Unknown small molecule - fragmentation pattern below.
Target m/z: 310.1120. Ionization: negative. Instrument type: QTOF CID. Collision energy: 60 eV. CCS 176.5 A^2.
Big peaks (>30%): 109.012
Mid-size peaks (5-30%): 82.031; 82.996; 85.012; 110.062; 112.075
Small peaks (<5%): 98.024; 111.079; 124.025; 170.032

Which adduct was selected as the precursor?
[M-H]-
Composition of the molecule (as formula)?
C15H21NO4S
Resolved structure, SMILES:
CC1CCC(CCC(=O)NC(CC(=O)O)c2cccs2)O1
